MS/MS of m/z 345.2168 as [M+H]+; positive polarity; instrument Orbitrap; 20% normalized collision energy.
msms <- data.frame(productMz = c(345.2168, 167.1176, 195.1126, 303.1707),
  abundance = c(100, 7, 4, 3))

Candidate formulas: C16H32F3O2P (+0.9 ppm), C20H28N2O3 (-1.4 ppm), C11H30FN6O3P (-1.7 ppm); 15 CHNOPSFCl formulas within 5 ppm. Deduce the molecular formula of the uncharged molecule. C20H28N2O3. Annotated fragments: 303.1707 C17H23N2O3+, 195.1126 C10H15N2O2+, 167.1176 C9H15N2O+. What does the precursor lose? C3H6 (propene) to 303.1707. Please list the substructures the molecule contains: amide; ketone; benzene ring. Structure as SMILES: Cc1ccc(C(C)C)c(OCC(=O)NN=C2CC(=O)CC(C)(C)C2)c1.
